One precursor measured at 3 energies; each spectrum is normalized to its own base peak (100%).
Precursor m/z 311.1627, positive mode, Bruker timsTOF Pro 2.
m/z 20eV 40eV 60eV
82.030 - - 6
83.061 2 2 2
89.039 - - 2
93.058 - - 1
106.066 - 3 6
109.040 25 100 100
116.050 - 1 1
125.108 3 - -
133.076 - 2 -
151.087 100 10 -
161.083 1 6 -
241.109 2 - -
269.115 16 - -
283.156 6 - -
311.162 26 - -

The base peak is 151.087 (C8H11N2O+) when the collision energy is low and 109.040 (C5H5N2O+) when it is high.
adduct: [M+H]+
fragments: 269.115 C13H13N6O+; 151.087 C8H11N2O+; 109.040 C5H5N2O+
formula: C16H18N6O
smiles: Cc1nn(C(C)C)cc1C(=O)Nc1cccc(-c2cn[nH]n2)c1
name: 3-methyl-1-(propan-2-yl)-N-[3-(2H-1,2,3-triazol-4-yl)phenyl]-1H-pyrazole-4-carboxamide
